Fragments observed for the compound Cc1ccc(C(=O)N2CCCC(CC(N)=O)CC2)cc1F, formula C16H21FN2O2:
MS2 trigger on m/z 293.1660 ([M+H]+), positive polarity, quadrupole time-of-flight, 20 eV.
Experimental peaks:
137.0404 100 C8H6FO+
139.1235 18 C8H15N2+
276.1400 6 C16H19FNO2+
293.1666 33 C16H22FN2O2+
Ion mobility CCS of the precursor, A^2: 167.3
